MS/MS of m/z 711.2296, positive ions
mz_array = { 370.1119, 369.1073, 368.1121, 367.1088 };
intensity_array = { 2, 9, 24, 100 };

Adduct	[2M+Na]+
Neutral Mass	344.1195
Formula	C18H20N2O3S
Fragments	367.1088 C18H20N2NaO3S+
Instrument	Bruker timsTOF Pro 2
Collision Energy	20/40/60 eV combined
Ccs	252.4
